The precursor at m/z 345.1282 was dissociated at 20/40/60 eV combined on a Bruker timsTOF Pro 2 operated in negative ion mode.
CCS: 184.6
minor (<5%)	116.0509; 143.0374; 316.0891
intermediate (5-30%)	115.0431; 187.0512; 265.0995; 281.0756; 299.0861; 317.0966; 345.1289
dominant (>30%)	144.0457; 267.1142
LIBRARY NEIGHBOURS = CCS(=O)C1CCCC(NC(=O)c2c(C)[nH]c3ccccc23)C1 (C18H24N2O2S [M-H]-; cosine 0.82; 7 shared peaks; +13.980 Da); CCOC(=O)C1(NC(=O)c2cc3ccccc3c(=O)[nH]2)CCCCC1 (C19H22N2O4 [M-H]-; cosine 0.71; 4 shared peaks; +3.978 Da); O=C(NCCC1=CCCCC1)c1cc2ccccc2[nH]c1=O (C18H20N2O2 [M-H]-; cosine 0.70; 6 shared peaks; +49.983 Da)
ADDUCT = [M-H]-
CANDIDATE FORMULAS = C18H22N2O3S (+1.0 ppm), C11H25ClFN4O3P (+5.2 ppm), C14H28ClFO4S (-7.5 ppm), C11H23FN2O9 (-9.5 ppm); 77 CHNOPSFCl formulas within 10 ppm
FORMULA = C18H22N2O3S
FRAGMENTS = 317.0966 C16H17N2O3S-; 267.1142 C16H15N2O2-; 144.0457 C9H6NO-
SMILES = CCS(=O)C1CCCCC1NC(=O)c1cc2ccccc2c(=O)[nH]1
NAME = N-[2-(ethanesulfinyl)cyclohexyl]-1-oxo-1,2-dihydroisoquinoline-3-carboxamide
